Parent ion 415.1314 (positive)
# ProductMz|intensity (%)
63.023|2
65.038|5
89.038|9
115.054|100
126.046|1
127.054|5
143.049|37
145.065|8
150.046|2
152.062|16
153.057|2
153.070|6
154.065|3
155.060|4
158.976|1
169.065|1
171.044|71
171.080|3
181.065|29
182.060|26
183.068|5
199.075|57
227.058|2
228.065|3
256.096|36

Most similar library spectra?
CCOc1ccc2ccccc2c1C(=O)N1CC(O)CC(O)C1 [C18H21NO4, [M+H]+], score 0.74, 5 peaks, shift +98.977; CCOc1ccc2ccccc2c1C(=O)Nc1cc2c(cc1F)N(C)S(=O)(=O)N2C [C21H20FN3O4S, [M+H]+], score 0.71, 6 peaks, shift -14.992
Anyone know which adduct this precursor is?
[M+H]+
Candidate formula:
C21H22N2O5S
MS2 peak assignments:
256.096 C15H14NO3+, 199.075 C13H11O2+, 182.060 C12H8NO+, 181.065 C13H9O+, 171.044 C11H7O2+, 152.062 C12H8+, 143.049 C10H7O+, 115.054 C9H7+
Structure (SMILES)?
C(=O)(NC1C(=O)N2C1SC(C)(C)C2C(=O)O)c1c(OCC)ccc2ccccc12
Library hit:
nafcillin
Instrument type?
Orbitrap ID-X, MSn scans merged into one pseudo-MS2
Collision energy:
merged NCE 15/20/30/40/60
